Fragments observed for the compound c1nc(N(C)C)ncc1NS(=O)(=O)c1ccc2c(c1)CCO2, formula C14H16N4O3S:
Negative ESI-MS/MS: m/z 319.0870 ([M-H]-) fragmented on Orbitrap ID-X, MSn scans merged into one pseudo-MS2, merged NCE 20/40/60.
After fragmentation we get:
ABUNDANT: 63.9624 [O2S-] 119.0503 [C8H7O-] 183.0120 [C8H7O3S-] 319.0869 [C14H15N4O3S-] | LESS ABUNDANT: 122.0598 [C5H6N4-] 137.0830 [C6H9N4-] 144.0455 198.0671 303.0554 [C13H11N4O3S-] | LOW ABUNDANCE: 121.0521 [C5H5N4-] 239.0931
